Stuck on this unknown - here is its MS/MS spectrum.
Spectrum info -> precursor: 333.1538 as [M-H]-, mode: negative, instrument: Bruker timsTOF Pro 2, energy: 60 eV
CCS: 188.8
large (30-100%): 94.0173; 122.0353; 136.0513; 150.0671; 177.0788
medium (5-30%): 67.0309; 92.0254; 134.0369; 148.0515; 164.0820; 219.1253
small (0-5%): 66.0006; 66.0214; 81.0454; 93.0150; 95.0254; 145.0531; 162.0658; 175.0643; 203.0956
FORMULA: C17H20F2N4O
SMILES: CCC(c1ccc(F)cc1F)N1CCN(C(=O)c2cn[nH]c2)CC1
NAME: 1-[1-(2,4-difluorophenyl)propyl]-4-(1H-pyrazole-4-carbonyl)piperazine
